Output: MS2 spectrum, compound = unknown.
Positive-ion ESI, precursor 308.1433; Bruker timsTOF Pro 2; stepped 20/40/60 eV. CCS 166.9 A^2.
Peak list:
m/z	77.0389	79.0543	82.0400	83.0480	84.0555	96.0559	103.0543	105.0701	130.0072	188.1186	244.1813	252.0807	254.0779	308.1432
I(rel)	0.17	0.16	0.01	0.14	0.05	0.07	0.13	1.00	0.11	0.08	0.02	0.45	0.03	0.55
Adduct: [M+H]+
Neutral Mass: 307.1354
Neutral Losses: C4H8 (butene) to 252.0807
Diagnostic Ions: 77.0389 = phenyl
Formula: C15H21N3O2S
Groups: aniline nitrogen, sulfonamide, benzene ring, pyrazole
Smiles: CC(C)Cn1nccc1NS(=O)(=O)CCc1ccccc1
